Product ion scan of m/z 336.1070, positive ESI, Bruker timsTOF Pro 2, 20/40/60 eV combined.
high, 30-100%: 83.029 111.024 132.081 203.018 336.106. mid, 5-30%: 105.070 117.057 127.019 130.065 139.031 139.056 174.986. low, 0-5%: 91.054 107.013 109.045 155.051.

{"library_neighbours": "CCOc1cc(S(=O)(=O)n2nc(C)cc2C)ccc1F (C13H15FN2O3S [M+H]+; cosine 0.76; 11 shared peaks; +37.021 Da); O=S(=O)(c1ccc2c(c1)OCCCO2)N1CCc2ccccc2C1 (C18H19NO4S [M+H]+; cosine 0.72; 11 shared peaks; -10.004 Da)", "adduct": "[M+H]+", "formula": "C17H18FNO3S", "fragments": "203.018 C8H8FO3S+, 139.056 C8H8FO+, 132.081 C9H10N+, 111.024 C6H4FO+, 83.029 C5H4F+", "groups": "sulfonamide, benzene ring, aryl fluoride", "name": "2-(3-ethoxy-4-fluorobenzenesulfonyl)-1,2,3,4-tetrahydroisoquinoline", "smiles": "C1Cc2ccccc2CN1S(=O)(=O)c1ccc(F)c(OCC)c1"}
